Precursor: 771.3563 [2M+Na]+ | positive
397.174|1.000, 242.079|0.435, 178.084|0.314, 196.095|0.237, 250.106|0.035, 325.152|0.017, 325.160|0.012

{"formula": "C20H26N2O5", "fragments": "397.174 C20H26N2NaO5+, 250.106 C13H16NO4+, 242.079 C12H13NNaO3+, 196.095 C8H15NNaO3+, 178.084 C8H13NNaO2+", "smiles": "O=C(O)CCN(CC1CCCO1)C(=O)CCN1C(=O)CCc2ccccc21", "name": "3-[3-(2-oxo-1,2,3,4-tetrahydroquinolin-1-yl)-N-[(oxolan-2-yl)methyl]propanamido]propanoic acid", "instrument": "Bruker timsTOF Pro 2", "collision_energy": "60 eV", "ccs": "271.4"}
